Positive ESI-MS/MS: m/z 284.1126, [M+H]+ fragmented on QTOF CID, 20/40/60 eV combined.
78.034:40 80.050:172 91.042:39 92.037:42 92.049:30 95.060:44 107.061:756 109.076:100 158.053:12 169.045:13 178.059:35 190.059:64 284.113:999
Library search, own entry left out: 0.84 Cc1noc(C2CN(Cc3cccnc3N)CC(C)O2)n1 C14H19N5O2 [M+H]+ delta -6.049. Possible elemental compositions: C7H18FN7S2 (+1.4 ppm), C12H12F3N5 (+3.0 ppm), C9H19ClFN5S (+6.9 ppm), C11H16F3NO4 (+7.7 ppm), C8H19Cl2N7 (-9.1 ppm); 21 CHNOPSFCl formulas within 10 ppm. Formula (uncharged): C12H12F3N5. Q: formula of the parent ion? C12H13F3N5+. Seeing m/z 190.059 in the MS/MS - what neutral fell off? C5H6N2. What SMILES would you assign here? C(c1ccc(N)nc1)N(C)c1nccc(C(F)(F)F)n1.
